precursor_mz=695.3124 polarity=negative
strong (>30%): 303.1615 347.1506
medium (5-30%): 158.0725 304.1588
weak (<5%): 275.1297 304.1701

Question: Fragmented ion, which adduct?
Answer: [2M-H]-
Question: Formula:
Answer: C20H20N4O2
Question: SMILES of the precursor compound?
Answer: Cc1ccccc1C(C(=O)O)N1CCn2c(nnc2-c2ccccc2)C1
Question: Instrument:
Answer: Bruker timsTOF Pro 2
Question: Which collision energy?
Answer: 20 eV
Question: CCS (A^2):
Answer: 275.2
